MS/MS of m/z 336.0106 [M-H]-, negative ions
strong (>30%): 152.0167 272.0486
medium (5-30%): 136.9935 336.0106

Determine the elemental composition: C13H11N3O4S2. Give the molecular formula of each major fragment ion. 272.0486 C13H10N3O2S-, 152.0167 C7H6NOS-, 136.9935 C6H3NOS-. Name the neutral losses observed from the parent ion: O2S (sulfur dioxide) to 272.0486. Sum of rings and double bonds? 10. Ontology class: Carboxylic acids and derivatives / Amino acids, peptides, and analogues. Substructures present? amide; sulfonamide; pyridine; thiophene. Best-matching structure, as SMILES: CN1C(C(=O)Nc2ccccn2)=C(O)c2sccc2S1(=O)=O. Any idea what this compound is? tenoxicam. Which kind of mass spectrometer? Orbitrap ID-X. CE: 15% (normalized).
